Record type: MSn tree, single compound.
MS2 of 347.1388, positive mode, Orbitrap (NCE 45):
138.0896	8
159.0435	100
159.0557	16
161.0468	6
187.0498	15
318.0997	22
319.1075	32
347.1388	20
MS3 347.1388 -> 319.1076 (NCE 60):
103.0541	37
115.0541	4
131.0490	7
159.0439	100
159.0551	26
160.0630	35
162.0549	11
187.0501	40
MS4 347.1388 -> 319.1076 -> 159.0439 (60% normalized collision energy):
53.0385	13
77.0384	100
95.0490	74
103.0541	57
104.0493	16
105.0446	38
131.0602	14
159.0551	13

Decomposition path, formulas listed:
C21H19N2O3+ -(C2H4)-> C19H15N2O3+ -(C9H8N2O)-> C10H7O2+
{"adduct": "[M+H]+", "formula": "C21H18N2O3", "name": "N-(8-ethoxyquinolin-5-yl)-3-methyl-1-benzofuran-2-carboxamide", "smiles": "CCOc1ccc(NC(=O)c2oc3ccccc3c2C)c2cccnc12"}
